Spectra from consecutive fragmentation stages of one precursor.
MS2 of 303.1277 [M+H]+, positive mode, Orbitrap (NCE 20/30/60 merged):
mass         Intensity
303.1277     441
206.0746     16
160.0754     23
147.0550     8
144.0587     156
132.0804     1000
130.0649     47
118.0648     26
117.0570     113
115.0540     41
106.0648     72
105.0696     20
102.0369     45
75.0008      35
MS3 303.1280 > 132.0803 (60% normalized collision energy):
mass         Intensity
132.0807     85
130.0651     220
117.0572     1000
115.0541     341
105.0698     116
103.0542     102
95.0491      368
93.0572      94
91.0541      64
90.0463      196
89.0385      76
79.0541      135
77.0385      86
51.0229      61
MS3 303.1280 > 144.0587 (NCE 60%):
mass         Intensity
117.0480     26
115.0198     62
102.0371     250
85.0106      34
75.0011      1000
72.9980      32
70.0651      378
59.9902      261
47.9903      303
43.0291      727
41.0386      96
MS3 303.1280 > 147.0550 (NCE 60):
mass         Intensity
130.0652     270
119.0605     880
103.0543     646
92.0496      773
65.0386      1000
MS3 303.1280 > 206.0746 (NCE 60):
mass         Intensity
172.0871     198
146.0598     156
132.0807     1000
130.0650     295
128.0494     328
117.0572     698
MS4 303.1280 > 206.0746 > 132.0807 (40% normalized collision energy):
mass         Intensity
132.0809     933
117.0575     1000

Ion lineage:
C15H19N4OS+ -(C6H9N3OS)-> C9H10N+
C15H19N4OS+ -(C10H9NO)-> C5H10N3S+
C15H19N4OS+ -(C7H12N2S)-> C8H7N2O+
formula: C15H18N4OS
smiles: CCCc1nsc(NC2CCc3ccccc3NC2=O)n1
